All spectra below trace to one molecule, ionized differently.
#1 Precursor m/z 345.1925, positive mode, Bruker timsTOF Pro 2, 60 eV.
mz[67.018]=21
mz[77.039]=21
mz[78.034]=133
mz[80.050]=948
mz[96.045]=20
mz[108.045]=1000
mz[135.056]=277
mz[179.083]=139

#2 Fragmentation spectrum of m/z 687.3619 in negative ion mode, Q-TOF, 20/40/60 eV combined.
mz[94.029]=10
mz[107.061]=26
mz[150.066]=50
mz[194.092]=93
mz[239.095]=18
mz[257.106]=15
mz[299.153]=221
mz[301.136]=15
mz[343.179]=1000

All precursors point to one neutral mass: 344.1852 from 345.1925 as [M+H]+; 344.1846 from 687.3619 as [2M-H]-.
{"formula": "C18H24N4O3", "fragments": "from the [2M-H]- precursor, 343.179 C18H23N4O3-, 299.153 C16H19N4O2-, 194.092 C9H12N3O2-, 150.066 C7H8N3O-", "smiles": "CC(C)Oc1ncccc1CNC(=O)c1n[nH]c2c1CC(C)OC2C"}
